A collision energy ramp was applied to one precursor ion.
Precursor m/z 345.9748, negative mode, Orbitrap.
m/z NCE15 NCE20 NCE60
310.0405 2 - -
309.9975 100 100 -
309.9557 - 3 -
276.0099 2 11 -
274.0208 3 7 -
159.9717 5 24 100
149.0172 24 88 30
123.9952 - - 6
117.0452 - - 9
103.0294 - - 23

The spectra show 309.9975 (C13H10Cl2N3S-) as the strongest signal at low energy, with 159.9717 (C6H4Cl2N-) taking its place at high energy.
{"adduct": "[M+Cl]-", "formula": "C13H11Cl2N3S", "smiles": "c1(Cl)ccc(NC(=S)NCc2ccncc2)c(Cl)c1"}
